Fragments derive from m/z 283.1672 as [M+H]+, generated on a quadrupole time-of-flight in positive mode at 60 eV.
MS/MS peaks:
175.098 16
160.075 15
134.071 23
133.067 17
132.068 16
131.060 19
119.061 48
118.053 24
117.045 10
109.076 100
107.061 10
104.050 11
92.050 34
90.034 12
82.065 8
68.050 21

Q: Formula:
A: C15H18N6
Q: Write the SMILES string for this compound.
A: n1(C)cnc(-c2cccc(NCc3c(C)n[nH]c3C)c2)n1
